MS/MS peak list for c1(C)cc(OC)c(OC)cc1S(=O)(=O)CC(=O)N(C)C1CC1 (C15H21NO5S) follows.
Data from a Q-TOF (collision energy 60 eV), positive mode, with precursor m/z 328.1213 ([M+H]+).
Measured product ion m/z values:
- [72.081, 13%] <C4H10N+>
- [77.039, 24%] <C6H5+>
- [78.047, 13%]
- [79.054, 30%]
- [81.070, 36%]
- [91.055, 67%] <C7H7+>
- [94.042, 35%] <C6H6O+>
- [107.050, 43%] <C7H7O+>
- [109.066, 100%] <C7H9O+>
- [121.029, 23%]
- [136.053, 15%] <C8H8O2+>
- [137.060, 49%] <C8H9O2+>
CCS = 174.5
